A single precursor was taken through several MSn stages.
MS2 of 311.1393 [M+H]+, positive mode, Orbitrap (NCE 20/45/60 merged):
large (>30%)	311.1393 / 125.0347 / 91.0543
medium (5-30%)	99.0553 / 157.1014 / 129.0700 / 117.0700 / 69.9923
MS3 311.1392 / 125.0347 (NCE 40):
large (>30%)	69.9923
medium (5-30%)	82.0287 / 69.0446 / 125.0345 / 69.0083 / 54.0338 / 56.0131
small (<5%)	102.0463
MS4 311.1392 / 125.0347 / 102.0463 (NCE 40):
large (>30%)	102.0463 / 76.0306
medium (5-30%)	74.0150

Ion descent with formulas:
C18H19N2O3+, minus C13H14O gives C5H5N2O2+
Identify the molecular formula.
C18H18N2O3
SMILES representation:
Cc1cc(N2C(=O)C3CCC(c4ccccc4)CC3C2=O)no1
